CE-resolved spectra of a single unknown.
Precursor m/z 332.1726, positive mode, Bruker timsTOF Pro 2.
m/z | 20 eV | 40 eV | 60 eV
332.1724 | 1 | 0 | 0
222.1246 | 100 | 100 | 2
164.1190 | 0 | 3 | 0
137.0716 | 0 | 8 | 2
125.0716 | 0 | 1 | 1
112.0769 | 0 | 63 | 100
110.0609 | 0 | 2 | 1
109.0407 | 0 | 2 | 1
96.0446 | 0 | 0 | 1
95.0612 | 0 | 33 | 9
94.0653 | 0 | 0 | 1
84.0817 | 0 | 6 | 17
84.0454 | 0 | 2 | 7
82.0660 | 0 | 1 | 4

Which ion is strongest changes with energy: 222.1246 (C11H16N3O2+) at the low end, 112.0769 (C6H10NO+) at the high end.
Identify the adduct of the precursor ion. [M+H]+
Major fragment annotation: 222.1246 C11H16N3O2+; 112.0769 C6H10NO+; 95.0612 C5H7N2+; 84.0817 C5H10N+
Candidate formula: C16H21N5O3
Any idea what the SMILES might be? CC1CN(Cc2nc(C3CC3)no2)CC(c2nc(C3CC3)no2)O1
